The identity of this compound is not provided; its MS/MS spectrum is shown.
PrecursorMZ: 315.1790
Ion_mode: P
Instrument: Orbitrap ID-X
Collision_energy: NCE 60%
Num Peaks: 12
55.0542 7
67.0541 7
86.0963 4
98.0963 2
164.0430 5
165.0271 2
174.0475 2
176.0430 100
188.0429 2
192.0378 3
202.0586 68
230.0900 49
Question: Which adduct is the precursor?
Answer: [M+H]+
Question: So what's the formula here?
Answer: C15H21F3N4
Question: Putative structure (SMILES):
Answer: FC(F)(F)c1ccnc(N2CCC(N3CCCCC3)CC2)n1
Question: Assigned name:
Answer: 1'-[4-(trifluoromethyl)pyrimidin-2-yl]-1,4'-bipiperidine
